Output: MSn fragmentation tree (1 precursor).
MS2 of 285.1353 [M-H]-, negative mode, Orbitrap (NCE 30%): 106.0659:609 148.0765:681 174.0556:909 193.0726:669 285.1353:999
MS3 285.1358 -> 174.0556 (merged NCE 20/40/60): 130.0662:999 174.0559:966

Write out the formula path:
C15H17N4O2- -(C5H9N3)-> C10H8NO2-
FORMULA: C15H18N4O2
SMILES: Cc1ccc(C(=O)NCC(=O)NCc2ccn(C)n2)cc1
